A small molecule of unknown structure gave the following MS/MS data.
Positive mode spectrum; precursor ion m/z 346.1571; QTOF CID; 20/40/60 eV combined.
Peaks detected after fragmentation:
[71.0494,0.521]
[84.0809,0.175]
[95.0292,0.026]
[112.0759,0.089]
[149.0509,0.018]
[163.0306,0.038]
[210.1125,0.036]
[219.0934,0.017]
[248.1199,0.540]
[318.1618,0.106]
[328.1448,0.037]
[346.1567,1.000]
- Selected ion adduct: [M+H]+
- Anyone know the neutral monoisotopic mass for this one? 345.1489
- Ion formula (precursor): C18H21FN3O3+
- Which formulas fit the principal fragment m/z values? 248.1199 C13H15FN3O+; 84.0809 C5H10N+; 71.0494 C4H7O+
- Which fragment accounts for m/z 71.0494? C4H7O+
- m/z 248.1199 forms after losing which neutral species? C5H6O2
- Key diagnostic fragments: 84.0809 = tetrahydropyridinium (piperidine type)
- Composition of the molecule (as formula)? C18H20FN3O3
- Ring/double-bond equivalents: 10
- Can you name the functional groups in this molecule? amide, benzene ring, piperidine, aryl fluoride
- Write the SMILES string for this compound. c1(-c2noc(C3CCCN(C(=O)C4CCCO4)C3)n2)cccc(F)c1
